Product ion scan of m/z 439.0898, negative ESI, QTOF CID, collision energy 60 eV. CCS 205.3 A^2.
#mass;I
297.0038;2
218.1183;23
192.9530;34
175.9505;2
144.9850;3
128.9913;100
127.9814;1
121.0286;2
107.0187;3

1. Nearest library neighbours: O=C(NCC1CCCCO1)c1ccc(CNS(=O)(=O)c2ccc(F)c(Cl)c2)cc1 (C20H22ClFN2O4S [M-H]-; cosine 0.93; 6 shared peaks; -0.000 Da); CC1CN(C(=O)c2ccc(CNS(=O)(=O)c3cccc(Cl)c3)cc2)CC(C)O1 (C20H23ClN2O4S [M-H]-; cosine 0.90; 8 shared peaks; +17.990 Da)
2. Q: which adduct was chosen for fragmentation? [M-H]-
3. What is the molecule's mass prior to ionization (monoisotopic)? 440.0973
4. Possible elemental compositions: C20H22ClFN2O4S (-0.5 ppm), C17H22F2O9S (+4.1 ppm), C17H29Cl2F3OS2 (-4.1 ppm), C13H25FO13S (-6.6 ppm), C19H21ClF4O5 (-9.7 ppm); 323 CHNOPSFCl formulas within 10 ppm
5. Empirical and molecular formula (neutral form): C20H22ClFN2O4S
6. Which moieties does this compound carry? amide; sulfonamide; benzene ring; morpholine; aryl fluoride; aryl chloride
7. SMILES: CC1CN(C(=O)c2ccc(CNS(=O)(=O)c3ccc(F)c(Cl)c3)cc2)CC(C)O1
